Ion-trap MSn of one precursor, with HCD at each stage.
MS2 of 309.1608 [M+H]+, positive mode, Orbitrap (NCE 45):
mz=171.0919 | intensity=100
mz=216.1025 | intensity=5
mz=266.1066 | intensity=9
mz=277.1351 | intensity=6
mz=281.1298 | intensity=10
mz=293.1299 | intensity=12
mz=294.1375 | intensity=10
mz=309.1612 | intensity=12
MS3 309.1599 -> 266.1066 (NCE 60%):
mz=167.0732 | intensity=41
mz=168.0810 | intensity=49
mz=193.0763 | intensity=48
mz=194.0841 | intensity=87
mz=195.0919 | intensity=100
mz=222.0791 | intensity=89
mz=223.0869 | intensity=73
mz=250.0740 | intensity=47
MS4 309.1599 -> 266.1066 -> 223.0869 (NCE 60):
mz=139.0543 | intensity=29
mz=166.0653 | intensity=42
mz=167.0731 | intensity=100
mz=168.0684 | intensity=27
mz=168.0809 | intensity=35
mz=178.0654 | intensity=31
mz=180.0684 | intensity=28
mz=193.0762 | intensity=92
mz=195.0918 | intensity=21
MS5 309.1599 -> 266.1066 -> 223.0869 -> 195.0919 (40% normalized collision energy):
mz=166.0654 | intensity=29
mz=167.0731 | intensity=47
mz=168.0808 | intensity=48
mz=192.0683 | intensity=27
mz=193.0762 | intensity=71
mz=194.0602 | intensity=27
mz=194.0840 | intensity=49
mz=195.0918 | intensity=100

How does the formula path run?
C19H21N2O2+ -(C3H7)-> C16H14N2O2+ -(C2H3O)-> C14H11N2O+ -(CO)-> C13H11N2+
1. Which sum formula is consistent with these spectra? C19H20N2O2
2. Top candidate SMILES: COc1ccc(C=C2CCCN=C2c2cccnc2)c(OC)c1
3. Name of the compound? Gts-21
